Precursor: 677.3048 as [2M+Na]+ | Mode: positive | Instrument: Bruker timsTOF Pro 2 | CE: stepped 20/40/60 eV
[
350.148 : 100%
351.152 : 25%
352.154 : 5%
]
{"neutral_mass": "327.1583", "formula": "C18H21N3O3"}
